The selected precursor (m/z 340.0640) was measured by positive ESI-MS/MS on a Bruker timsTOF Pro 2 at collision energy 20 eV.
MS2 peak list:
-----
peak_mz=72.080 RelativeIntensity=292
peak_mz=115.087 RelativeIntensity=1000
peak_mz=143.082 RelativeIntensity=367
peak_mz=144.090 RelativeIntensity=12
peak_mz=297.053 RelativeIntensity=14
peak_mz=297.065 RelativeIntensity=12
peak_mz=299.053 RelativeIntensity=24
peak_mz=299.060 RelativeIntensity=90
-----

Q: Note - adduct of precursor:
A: [M+H]+
Q: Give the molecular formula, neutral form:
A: C14H18BrN3O2
Q: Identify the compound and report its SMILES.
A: CCCC(NC(N)=O)C(=O)N1CCc2c(Br)cccc21
